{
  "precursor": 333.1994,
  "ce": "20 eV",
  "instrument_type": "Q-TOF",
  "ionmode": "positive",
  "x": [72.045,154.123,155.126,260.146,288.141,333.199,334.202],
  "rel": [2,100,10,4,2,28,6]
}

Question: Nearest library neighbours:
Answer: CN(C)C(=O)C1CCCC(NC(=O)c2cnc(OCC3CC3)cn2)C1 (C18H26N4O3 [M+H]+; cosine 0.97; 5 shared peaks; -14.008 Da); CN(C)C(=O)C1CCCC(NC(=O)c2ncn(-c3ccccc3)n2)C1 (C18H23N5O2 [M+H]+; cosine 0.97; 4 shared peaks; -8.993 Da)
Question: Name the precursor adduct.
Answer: [M+H]+
Question: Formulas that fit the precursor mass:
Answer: C13H27F3N2O4 (-0.5 ppm), C16H26F2N2O3 (+2.9 ppm), C24H25F (-5.7 ppm), C11H25ClN10 (-9.3 ppm); 28 CHNOPSFCl formulas within 10 ppm
Question: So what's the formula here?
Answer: C16H26F2N2O3
Question: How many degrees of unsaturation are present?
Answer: 4
Question: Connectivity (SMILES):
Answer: CN(C)C(=O)C1CCCC(NC(=O)C(F)(F)C2(O)CCCC2)C1
